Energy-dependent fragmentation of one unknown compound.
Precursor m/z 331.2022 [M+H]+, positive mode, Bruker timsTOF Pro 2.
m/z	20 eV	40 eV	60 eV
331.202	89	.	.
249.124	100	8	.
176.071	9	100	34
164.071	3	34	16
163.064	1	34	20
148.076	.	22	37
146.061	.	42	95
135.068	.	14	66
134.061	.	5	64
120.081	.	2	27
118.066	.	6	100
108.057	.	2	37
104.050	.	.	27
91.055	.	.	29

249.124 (C13H17N2O3+) rules the low-energy spectrum, and 118.066 (C8H8N+) rules the high-energy one.
Q: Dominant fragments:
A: 249.124 C13H17N2O3+; 176.071 C10H10NO2+; 164.071 C9H10NO2+; 163.064 C9H9NO2+; 148.076 C9H10NO+; 146.061 C9H8NO+; 135.068 C8H9NO+; 134.061 C8H8NO+
Q: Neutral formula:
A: C19H26N2O3
Q: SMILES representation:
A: CCN(C(=O)COc1ccc2c(c1)NC(=O)CC2)C1CCCCC1
